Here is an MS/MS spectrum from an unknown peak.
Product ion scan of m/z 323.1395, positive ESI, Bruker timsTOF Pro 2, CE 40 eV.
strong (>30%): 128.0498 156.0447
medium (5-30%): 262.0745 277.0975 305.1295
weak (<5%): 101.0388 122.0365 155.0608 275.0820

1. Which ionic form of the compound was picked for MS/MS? [M+H]+
2. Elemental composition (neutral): C19H18N2O3
3. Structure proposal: CCOc1ccc(NC(=O)c2cccc3cccnc23)cc1OC
